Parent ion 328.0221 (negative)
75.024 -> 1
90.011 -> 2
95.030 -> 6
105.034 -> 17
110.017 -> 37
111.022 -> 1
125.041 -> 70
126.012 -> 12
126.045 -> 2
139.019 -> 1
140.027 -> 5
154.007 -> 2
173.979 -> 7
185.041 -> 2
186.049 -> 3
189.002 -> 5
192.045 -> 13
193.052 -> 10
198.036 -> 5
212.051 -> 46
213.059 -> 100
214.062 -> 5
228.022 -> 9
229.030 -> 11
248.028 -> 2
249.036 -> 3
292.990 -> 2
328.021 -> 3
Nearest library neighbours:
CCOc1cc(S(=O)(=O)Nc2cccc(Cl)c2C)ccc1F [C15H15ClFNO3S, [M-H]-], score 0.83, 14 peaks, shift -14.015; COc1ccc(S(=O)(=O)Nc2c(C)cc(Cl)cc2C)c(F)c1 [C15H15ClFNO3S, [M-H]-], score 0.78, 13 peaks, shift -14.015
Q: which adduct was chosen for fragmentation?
[M-H]-
Anyone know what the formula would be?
C14H13ClFNO3S
Assign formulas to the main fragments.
189.002 C7H6FO3S-, 173.979 C6H5ClNOS-, 140.027 C7H7ClN-, 125.041 C7H6FO-, 105.034 C7H5O-, 95.030 C6H4F-
What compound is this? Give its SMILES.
COc1ccc(S(=O)(=O)Nc2ccc(Cl)cc2C)c(F)c1
Instrument:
Bruker timsTOF Pro 2
Which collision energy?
40 eV
Collision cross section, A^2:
171.2
